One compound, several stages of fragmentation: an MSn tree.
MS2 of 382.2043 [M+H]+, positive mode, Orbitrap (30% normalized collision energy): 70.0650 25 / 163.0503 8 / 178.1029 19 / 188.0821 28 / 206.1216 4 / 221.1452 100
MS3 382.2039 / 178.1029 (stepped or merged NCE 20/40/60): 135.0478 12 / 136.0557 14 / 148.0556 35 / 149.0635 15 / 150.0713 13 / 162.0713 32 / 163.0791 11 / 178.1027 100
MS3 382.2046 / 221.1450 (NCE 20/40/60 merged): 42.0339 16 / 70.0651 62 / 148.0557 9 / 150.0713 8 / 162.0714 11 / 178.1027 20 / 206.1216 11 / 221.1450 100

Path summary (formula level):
C21H25FN5O+, minus C10H12N4O gives C11H13FN+
C21H25FN5O+, minus C8H7N3O gives C13H18FN2+
Give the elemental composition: C21H24FN5O
What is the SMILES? O=C(NC(C)c1cc(F)ccc1N1CCN(C)CC1)c1cn2ccccc2n1
